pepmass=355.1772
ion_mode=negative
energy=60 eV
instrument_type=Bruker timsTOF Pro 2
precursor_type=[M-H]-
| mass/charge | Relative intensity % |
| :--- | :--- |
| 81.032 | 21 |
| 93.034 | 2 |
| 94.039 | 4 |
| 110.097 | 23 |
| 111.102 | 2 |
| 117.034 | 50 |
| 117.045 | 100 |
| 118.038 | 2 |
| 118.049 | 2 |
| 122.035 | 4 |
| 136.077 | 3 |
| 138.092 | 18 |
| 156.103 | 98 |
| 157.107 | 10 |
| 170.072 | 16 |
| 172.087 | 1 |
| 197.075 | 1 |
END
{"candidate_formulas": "C11H28N6O5S (+0.8 ppm), C19H24N4O3 (-1.0 ppm), C14H25ClN8O (+1.4 ppm), C18H28O7 (+2.7 ppm), C19H27ClF2N2 (+3.9 ppm); 52 CHNOPSFCl formulas within 10 ppm", "formula": "C19H24N4O3", "fragments": "156.103 C8H14NO2-; 138.092 C8H12NO-; 110.097 C7H12N-", "rdbe": "10", "smiles": "O=C(O)CCC1CCCCN1C(=O)CCc1nncn1-c1ccccc1"}
